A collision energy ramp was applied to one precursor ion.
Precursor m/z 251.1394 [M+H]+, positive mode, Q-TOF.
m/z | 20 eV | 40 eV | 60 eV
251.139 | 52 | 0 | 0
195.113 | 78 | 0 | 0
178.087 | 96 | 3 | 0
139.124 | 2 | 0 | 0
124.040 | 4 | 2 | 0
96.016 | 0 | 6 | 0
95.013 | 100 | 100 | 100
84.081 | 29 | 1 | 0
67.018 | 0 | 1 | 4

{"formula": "C13H18N2O3", "smiles": "CCC(=O)NC1CCN(C(=O)c2ccoc2)CC1"}
